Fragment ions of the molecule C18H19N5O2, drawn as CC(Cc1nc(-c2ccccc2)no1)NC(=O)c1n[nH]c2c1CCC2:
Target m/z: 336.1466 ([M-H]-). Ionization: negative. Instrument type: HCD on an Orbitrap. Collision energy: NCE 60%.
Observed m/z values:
{41.9981:100 (CNO-), 52.0187:6 (C3H2N-), 56.0137:3, 105.0451:2 (C6H5N2-), 107.0610:5 (C6H7N2-), 150.0667:10 (C7H8N3O-)}
